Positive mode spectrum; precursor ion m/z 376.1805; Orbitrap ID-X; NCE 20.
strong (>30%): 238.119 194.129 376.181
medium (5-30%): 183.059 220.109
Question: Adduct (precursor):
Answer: [M+H]+
Question: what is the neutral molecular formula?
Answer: C18H25N5O2S
Question: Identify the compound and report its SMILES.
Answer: CC(=O)NCC1CCn2ncc(C(=O)Nc3ncc(C(C)(C)C)s3)c2C1
